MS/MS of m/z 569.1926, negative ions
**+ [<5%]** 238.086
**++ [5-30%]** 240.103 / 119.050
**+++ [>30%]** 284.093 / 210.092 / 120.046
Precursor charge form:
[2M-H]-
Chemical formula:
C16H15NO4
Functional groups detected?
carboxylic acid, amide, methoxy, benzene ring
Structure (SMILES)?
COc1ccc(CNC(=O)c2ccccc2)cc1C(=O)O
Compound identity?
2-methoxy-5-[(phenylformamido)methyl]benzoic acid
Instrument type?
Bruker timsTOF Pro 2
CE:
stepped 20/40/60 eV
CCS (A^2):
225.8
